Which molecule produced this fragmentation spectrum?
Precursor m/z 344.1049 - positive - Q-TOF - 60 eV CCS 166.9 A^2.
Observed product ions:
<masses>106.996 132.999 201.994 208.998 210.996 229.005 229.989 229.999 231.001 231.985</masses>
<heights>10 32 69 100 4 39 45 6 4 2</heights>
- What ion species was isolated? [M+H]+
- Neutral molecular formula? C15H16F3N3OS
- Proposed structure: CC1(C)CN(C(=O)c2cccc3sc(C(F)(F)F)nc23)CCN1
